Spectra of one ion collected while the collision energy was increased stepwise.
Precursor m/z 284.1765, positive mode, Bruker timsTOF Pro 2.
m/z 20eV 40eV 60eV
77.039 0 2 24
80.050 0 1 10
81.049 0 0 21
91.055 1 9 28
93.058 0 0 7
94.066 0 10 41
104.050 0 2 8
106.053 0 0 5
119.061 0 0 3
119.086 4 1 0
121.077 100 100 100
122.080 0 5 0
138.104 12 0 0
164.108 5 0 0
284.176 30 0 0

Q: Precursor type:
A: [M+H]+
Q: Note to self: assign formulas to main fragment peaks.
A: 138.104 C7H12N3+; 121.077 C7H9N2+; 94.066 C6H8N+; 91.055 C7H7+; 77.039 C6H5+
Q: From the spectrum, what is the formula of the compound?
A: C17H21N3O
Q: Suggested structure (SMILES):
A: CCC(C(=O)NC1CCc2cn[nH]c2C1)c1ccccc1
